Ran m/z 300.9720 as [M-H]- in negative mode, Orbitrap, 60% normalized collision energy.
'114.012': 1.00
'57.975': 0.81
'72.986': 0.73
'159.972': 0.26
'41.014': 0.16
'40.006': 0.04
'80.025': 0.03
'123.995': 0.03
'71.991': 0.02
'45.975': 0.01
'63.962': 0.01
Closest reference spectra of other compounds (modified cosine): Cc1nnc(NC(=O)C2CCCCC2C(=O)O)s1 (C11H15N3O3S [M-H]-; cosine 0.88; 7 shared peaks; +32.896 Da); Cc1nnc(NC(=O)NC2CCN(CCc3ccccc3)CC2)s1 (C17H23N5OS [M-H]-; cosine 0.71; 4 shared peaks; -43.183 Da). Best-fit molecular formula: C10H8Cl2N4OS. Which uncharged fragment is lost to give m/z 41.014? C9H6Cl2N2OS. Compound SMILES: Cc1nnc(NC(=O)Nc2ccc(Cl)c(Cl)c2)s1.
